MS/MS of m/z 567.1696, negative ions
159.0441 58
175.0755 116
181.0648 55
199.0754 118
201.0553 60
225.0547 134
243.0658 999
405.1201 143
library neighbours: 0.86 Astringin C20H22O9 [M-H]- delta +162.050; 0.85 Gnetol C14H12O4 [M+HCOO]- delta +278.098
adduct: [M-H]-
formula: C26H32O14
fragments: 243.0658 C14H11O4-, 225.0547 C14H9O3-, 201.0553 C12H9O3-, 199.0754 C13H11O2-, 159.0441 C10H7O2-
class: Stilbene glycosides
smiles: c1(O)cc(C=Cc2ccc(OC3OC(CO)C(O)C(O)C3O)cc2O)cc(OC2OC(CO)C(O)C(O)C2O)c1
name: Mulberroside A
instrument: Orbitrap ID-X
collision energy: merged NCE 20/30/60
